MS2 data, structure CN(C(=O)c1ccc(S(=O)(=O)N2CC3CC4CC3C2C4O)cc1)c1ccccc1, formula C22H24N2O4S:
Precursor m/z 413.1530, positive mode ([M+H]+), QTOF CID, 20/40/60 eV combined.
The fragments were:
major (>30%) at m/z 152.063 153.071 210.092 [C14H12NO+] 395.144 [C22H23N2O3S+] 413.154 [C22H25N2O4S+].
moderate (5-30%) at m/z 120.081 [C8H10N+] 151.055 167.074 179.050 [C13H7O+] 182.097 [C13H12N+] 209.084 242.118 341.096 [C18H17N2O3S+].
minor (<5%) at m/z 91.055 [C7H7+] 104.026 [C7H4O+] 141.071 195.068 276.069 [C14H14NO3S+] 353.096 [C19H17N2O3S+].
